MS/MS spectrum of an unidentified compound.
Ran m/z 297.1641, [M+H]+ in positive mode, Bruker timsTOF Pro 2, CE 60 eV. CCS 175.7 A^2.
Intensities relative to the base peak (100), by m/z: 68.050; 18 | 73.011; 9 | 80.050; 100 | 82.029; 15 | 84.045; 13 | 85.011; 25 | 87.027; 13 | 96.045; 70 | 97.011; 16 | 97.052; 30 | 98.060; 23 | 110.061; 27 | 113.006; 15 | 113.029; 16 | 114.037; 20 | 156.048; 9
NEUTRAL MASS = 296.1558
PRECURSOR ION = C15H25N2O2S+
FRAGMENTS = 110.061 C6H8NO+; 97.052 C5H7NO+; 96.045 C5H6NO+; 85.011 C4H5S+; 80.050 C5H6N+
FORMULA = C15H24N2O2S
RDBE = 5
GROUPS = amide; thioether
NAME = N-(cyclohexylmethyl)-2-{[(5-methyl-1,2-oxazol-3-yl)methyl]sulfanyl}propanamide
SMILES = Cc1cc(CSC(C)C(=O)NCC2CCCCC2)no1
